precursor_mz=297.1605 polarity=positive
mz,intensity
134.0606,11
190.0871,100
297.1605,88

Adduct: [M+H]+
Formula: C18H20N2O2
Smiles: CN(C(=O)c1ccc(N2CCOCC2)cc1)c1ccccc1
Name: N-methyl-4-(morpholin-4-yl)-N-phenylbenzamide
Instrument: Bruker timsTOF Pro 2
Collision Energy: 20 eV
Ccs: 172.6
